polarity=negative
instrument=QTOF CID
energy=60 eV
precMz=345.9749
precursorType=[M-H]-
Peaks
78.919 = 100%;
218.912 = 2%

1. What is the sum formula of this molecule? C12H14BrNO4S
2. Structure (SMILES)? O=S(=O)(c1cccc(Br)c1)N(CC(=O)O)CC1CC1
